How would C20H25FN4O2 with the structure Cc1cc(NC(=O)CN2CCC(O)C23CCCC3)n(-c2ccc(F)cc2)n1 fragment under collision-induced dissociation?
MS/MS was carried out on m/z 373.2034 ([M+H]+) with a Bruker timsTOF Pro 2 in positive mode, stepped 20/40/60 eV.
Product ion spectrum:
136.0559 4
136.1126 17 C9H14N+
151.0672 5
154.1233 28 C9H16NO+
163.0670 5 C9H8FN2+
177.0830 9 C10H10FN2+
192.0940 20 C10H11FN3+
204.0941 69 C11H11FN3+
218.0732 20 C11H9FN3O+
261.1155 48 C13H14FN4O+
355.1945 9 C20H24FN4O+
373.2041 100 C20H26FN4O2+
CCS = 186.4
